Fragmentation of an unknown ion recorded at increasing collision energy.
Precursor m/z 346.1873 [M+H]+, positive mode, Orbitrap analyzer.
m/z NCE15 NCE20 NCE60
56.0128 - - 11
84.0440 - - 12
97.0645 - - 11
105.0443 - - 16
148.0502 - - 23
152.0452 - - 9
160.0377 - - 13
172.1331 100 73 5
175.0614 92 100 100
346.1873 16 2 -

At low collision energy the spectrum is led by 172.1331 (C9H18NO2+); at high energy, 175.0614 (C8H7N4O+) takes over.
FRAGMENTS	175.0614 C8H7N4O+, 172.1331 C9H18NO2+, 160.0377 C7H4N4O+, 97.0645 C6H9O+, 84.0440 C4H6NO+, 56.0128 C2H2NO+
FORMULA	C17H23N5O3
SMILES	Cc1cc2nccc(NC(=O)N3CC(C)OC4(CCOCC4)C3)n2n1
NAME	2-methyl-N-{2-methylpyrazolo[1,5-a]pyrimidin-7-yl}-1,9-dioxa-4-azaspiro[5.5]undecane-4-carboxamide
